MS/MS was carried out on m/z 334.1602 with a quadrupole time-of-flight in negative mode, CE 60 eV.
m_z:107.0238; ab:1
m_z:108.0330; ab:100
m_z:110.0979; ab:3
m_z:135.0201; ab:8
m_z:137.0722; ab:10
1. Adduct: [M-H]-
2. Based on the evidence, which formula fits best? C17H25N3O2S
3. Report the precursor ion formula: C17H24N3O2S-
4. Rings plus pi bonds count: 7
5. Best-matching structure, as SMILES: CCn1cc(NC(=O)N2CCSC3(CCCCC3)C2)ccc1=O
